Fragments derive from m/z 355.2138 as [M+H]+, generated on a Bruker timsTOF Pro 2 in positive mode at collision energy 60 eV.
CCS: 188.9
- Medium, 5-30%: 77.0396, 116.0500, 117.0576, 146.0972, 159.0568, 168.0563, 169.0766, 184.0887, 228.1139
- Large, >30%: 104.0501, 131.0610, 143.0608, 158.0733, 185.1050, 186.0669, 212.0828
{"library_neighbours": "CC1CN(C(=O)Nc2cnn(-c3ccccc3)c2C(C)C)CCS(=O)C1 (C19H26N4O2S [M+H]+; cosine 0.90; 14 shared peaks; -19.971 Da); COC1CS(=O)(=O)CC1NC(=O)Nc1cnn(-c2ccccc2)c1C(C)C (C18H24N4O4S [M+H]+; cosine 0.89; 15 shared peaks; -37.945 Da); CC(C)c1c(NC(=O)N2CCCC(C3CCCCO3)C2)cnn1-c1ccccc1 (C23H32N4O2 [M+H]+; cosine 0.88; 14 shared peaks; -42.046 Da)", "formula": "C20H26N4O2", "fragments": "212.0828 C12H10N3O+, 186.0669 C10H8N3O+, 158.0733 C9H8N3+, 143.0608 C9H7N2+, 104.0501 C7H6N+", "diagnostic_ions": "77.0396 = phenyl", "smiles": "CC(C)c1c(NC(=O)NC23CC2COC3(C)C)cnn1-c1ccccc1"}
